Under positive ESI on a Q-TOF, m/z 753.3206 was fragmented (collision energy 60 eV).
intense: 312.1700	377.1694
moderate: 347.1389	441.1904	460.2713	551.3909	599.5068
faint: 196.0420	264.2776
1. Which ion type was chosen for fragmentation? [2M+H]+
2. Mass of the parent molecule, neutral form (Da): 376.1569
3. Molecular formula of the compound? C18H24N4O3S
4. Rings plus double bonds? 9
